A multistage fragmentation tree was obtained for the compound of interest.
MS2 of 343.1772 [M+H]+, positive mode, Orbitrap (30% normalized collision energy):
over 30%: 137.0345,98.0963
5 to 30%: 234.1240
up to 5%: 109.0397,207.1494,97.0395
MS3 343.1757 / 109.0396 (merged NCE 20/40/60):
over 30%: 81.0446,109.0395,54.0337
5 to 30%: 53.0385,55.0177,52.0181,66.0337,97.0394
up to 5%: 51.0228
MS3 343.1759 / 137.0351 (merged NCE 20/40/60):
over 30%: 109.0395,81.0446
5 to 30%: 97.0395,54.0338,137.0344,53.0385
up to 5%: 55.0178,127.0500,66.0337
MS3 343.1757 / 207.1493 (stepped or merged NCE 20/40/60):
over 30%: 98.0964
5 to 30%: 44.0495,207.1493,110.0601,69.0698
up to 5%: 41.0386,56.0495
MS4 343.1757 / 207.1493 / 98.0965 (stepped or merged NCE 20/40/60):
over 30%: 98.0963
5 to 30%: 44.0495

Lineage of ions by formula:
C18H23N4O3+, minus C13H18N2O2 gives C5H5N2O+
C18H23N4O3+, minus C12H18N2O gives C6H5N2O2+
C18H23N4O3+, minus C6H4N2O2 gives C12H19N2O+, minus C6H7NO gives C6H12N+
1. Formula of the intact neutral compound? C18H22N4O3
2. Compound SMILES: Cc1cccc(OCC2CCCN(C(=O)Cn3ncccc3=O)C2)n1
